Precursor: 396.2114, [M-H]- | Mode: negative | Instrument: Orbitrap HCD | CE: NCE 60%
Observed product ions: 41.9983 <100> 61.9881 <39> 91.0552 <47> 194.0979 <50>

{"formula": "C23H31N3OS", "fragments": "194.0979 C14H12N-, 91.0552 C7H7-", "groups": "alcohol; tertiary amine; benzene ring", "smiles": "CN(C)C1CCCCC1NC(=S)NC(c1ccccc1)C(O)c1ccccc1"}
